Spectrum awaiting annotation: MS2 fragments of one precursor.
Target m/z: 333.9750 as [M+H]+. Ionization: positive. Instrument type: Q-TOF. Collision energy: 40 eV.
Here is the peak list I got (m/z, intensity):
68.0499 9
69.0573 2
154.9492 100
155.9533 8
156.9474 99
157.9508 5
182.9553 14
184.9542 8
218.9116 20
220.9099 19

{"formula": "C11H12BrNO4S", "smiles": "O=C(O)C1CCN(S(=O)(=O)c2ccc(Br)cc2)C1"}
